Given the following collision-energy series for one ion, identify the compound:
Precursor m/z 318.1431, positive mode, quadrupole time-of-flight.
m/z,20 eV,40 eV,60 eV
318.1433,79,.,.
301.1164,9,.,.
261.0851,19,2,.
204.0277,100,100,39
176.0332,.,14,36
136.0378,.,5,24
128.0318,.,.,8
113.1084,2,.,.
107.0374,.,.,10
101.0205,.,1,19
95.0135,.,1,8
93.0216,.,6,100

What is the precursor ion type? [M+H]+. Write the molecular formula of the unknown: C14H18F3N3O2. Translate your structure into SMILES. CC1CN(C(=O)c2ccc(OCC(F)(F)F)nc2)CC(C)N1.
